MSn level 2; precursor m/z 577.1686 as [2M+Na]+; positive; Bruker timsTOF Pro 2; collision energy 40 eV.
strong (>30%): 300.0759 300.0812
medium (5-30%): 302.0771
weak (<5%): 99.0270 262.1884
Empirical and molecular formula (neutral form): C13H15N3O2S.
